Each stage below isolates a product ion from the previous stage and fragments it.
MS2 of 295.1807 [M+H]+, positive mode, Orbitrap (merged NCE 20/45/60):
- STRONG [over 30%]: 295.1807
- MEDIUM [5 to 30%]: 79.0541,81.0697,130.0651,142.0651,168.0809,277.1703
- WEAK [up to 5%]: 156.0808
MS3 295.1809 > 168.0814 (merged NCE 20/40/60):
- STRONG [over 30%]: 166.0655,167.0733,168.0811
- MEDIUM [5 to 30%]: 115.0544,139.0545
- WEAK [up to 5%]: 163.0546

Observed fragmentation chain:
C19H23N2O+ -(C7H13NO)-> C12H10N+
Determine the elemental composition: C19H22N2O
SMILES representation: C=CC1CN2CCC1CC2C(O)c1ccnc2ccccc12
